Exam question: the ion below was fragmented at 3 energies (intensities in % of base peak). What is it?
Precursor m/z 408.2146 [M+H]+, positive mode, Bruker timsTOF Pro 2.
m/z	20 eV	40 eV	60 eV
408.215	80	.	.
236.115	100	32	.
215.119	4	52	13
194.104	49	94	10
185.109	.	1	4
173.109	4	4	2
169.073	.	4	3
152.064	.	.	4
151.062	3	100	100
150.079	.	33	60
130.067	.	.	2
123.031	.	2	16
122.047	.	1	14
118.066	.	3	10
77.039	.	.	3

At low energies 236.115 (C10H14N5O2+) dominates the spectrum; 151.062 (C6H7N4O+) does so at high energies.
Propose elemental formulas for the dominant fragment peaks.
236.115 C10H14N5O2+, 215.119 C13H15N2O+, 194.104 C8H12N5O+, 151.062 C6H7N4O+, 150.079 C6H8N5+, 123.031 C4H3N4O+, 122.047 C4H4N5+
Formula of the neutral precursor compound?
C21H25N7O2
2D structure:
Cc1nn(-c2ccccc2)c(C)c1C1COCCN1C(=O)c1nc2n(n1)CCCN2
